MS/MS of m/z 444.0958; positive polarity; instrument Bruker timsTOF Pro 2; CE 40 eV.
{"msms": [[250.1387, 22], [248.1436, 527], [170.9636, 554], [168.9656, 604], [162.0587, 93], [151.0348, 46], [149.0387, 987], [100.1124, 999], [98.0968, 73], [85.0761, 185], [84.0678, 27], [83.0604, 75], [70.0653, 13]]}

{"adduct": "[M+H]+", "formula": "C18H26BrN3O3S", "name": "1-[4-(azepane-1-sulfonyl)piperazin-1-yl]-2-(4-bromophenyl)ethan-1-one", "smiles": "O=C(Cc1ccc(Br)cc1)N1CCN(S(=O)(=O)N2CCCCCC2)CC1"}
